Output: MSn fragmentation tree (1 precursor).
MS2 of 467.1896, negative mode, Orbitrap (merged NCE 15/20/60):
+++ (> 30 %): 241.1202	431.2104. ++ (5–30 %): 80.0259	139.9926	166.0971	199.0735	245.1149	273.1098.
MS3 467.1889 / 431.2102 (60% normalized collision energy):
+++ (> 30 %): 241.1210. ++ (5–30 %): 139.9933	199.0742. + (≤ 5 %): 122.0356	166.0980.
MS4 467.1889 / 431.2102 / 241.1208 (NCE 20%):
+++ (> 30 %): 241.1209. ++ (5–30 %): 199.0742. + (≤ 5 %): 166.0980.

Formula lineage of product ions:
C22H32ClN4O3S-, minus ClH gives C22H31N4O3S-, minus C8H16NO2S gives C14H15N3O-
1. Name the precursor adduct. [M+Cl]-
2. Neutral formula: C22H32N4O3S
3. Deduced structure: CCN(C1CCCCC1)S(=O)(=O)c1ccc(C(=O)Nc2cc(C)nn2C(C)C)cc1
